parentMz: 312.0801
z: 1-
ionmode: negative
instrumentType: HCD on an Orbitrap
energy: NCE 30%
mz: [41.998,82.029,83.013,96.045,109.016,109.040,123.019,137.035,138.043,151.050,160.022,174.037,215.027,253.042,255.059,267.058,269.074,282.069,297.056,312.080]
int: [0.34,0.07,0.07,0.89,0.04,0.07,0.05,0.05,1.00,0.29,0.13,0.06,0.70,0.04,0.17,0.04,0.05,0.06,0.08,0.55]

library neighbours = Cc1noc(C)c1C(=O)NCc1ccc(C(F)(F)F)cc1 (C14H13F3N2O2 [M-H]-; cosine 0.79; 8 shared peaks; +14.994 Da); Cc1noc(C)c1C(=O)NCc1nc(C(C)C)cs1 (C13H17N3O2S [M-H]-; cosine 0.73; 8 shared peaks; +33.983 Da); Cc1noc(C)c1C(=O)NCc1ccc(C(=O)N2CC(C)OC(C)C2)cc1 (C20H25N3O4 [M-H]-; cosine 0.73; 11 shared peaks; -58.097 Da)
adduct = [M-H]-
formula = C16H15N3O2S
fragments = 297.056 C15H11N3O2S-; 215.027 C11H7N2OS-; 160.022 C9H6NS-; 151.050 C7H7N2O2-; 138.043 C6H6N2O2-; 96.045 C5H6NO-; 82.029 C4H4NO-; 41.998 CNO-
neutral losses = CH3 (a methyl radical) to 297.056
smiles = Cc1noc(C)c1C(=O)NCc1ccnc(-c2cccs2)c1
